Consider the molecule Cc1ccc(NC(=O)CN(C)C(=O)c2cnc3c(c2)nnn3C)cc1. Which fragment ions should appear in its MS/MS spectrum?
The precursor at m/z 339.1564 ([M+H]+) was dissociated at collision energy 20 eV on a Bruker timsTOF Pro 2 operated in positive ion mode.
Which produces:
# >30%
161.0463 [C7H5N4O+],188.0710 [C11H10NO2+],205.0975 [C11H13N2O2+]
# 5-30%
133.0663 [C9H9O+],167.0834,204.0901,232.0764,232.0810 [C10H10N5O2+],232.0852
# <5%
124.0763,162.0925 [C10H12NO+],206.0964
CCS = 257.0
